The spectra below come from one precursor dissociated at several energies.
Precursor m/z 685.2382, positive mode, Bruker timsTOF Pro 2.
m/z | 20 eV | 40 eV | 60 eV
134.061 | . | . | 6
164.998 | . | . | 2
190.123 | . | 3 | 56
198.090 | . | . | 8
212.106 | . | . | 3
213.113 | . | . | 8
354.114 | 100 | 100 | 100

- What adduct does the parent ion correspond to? [2M+Na]+
- Elemental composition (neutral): C18H21NO3S
- Structure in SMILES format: CC(C)CNC(=O)c1ccccc1CS(=O)(=O)c1ccccc1
